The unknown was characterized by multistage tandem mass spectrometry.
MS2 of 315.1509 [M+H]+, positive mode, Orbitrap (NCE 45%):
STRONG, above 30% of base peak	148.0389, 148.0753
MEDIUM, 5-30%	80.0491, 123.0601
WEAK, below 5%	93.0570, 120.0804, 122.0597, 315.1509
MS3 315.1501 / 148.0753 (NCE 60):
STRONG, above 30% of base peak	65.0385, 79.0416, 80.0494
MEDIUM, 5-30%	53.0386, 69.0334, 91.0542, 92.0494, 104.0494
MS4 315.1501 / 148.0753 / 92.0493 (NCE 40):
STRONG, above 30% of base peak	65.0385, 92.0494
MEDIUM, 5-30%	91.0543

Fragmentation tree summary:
C18H20FN2O2+, minus C9H10FNO gives C9H10NO+, minus C3H4O gives C6H6N+
{"formula": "C18H19FN2O2", "smiles": "Cc1ccc(CNC(=O)C2CCOC2c2ccncc2)cc1F"}
